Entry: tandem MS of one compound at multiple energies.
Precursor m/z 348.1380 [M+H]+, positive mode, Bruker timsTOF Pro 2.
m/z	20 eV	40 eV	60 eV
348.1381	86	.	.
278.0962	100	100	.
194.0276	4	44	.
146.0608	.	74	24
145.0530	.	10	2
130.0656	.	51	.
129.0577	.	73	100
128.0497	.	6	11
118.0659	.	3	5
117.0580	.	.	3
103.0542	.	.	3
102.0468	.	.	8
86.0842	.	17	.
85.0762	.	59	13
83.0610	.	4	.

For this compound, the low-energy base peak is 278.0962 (C13H16N3O2S+) and the high-energy base peak is 129.0577 (C9H7N+).
Label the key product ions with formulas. 278.0962 C13H16N3O2S+; 194.0276 C9H8NO2S+; 130.0656 C9H8N+; 129.0577 C9H7N+; 128.0497 C9H6N+; 86.0842 C4H10N2+; 85.0762 C4H9N2+. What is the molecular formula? C17H21N3O3S. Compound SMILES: c1cc(S(=O)(=O)N2CCN(C(=O)CCC)CC2)c2ccncc2c1. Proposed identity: 1-[4-(isoquinoline-5-sulfonyl)piperazin-1-yl]butan-1-one.
